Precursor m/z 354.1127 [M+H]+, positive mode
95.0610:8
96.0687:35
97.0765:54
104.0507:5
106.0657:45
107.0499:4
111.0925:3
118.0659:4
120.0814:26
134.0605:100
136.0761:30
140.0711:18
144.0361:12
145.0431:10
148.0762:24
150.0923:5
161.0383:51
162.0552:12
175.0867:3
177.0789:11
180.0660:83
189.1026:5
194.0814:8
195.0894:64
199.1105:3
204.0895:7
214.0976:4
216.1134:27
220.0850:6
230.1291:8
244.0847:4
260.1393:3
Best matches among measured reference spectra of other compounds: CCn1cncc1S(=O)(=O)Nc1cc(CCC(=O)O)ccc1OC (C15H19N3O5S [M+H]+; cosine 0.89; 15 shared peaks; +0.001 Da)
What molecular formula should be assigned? C15H19N3O5S
Unsaturation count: 8
List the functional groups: carboxylic acid, methoxy, aniline nitrogen, sulfonamide, benzene ring, imidazole
Which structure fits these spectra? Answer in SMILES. COc1ccc(CCC(=O)O)cc1NS(=O)(=O)c1cnc(C)n1C
Which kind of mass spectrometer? Bruker timsTOF Pro 2
Which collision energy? 40 eV
CCS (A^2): 172.6
